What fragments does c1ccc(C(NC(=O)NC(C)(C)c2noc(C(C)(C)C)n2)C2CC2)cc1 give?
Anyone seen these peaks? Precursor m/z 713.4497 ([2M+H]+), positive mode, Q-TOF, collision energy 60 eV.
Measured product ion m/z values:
**> 30 %** 131.0864 [C10H11+]
**5–30 %** 91.0549 [C7H7+],129.0680 [C10H9+],148.1105 [C10H14N+],167.1186 [C9H15N2O+],184.1452 [C9H18N3O+]
**≤ 5 %** 133.0980
CCS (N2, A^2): 272.2
